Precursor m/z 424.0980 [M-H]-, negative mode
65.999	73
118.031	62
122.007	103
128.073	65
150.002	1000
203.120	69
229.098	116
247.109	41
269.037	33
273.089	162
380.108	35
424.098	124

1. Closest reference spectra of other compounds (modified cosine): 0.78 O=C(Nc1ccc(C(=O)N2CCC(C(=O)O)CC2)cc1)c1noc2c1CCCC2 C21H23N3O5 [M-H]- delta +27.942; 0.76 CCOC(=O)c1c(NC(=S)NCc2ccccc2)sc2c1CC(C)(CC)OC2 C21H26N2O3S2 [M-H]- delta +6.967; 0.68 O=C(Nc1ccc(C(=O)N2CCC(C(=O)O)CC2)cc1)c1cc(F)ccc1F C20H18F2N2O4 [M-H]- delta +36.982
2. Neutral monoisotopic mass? 425.1045
3. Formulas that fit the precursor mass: C21H16F5NO3 (+0.6 ppm), C16H14F3N7O4 (-1.6 ppm), C21H19N3O5S (+1.7 ppm), C25H11N7O (+6.5 ppm), C16H17F2N7O3S (-6.8 ppm); 227 CHNOPSFCl formulas within 10 ppm
4. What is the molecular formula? C21H19N3O5S
5. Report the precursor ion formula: C21H18N3O5S-
6. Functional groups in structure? carboxylic acid, amide, benzene ring, piperidine, thiophene
7. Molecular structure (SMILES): O=C(Nc1ccc(C(=O)N2CCC(C(=O)O)CC2)cc1)c1ncoc1-c1cccs1
8. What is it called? 1-{4-[5-(thiophen-2-yl)-1,3-oxazole-4-amido]benzoyl}piperidine-4-carboxylic acid
9. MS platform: Bruker timsTOF Pro 2
10. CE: 40 eV
11. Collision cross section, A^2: 222.2
